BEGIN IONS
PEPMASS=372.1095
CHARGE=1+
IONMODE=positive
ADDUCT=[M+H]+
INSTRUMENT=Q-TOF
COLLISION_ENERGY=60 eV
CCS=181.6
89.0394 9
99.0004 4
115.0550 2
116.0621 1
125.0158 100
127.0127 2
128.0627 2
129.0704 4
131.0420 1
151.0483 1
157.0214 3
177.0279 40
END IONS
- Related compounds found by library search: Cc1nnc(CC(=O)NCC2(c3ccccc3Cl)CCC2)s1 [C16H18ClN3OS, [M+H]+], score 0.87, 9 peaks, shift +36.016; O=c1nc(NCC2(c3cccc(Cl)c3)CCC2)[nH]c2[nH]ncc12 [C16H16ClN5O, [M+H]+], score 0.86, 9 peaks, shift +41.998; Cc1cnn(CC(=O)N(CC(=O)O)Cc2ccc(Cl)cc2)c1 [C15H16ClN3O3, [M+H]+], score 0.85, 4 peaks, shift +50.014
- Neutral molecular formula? C17H17ClF3N3O
- Structural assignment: O=C(NCC1(c2ccc(Cl)cc2)CCC1)c1cnn(CC(F)(F)F)c1
